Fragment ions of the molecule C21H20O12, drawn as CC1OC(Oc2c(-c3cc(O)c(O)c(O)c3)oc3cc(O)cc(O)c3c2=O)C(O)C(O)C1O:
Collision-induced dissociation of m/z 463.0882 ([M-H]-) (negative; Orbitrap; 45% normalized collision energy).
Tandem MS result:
316.0203 999
271.0231 228
317.0280 138
178.9979 101
287.0178 100
270.0155 78
151.0032 66
137.0241 29
242.0217 22
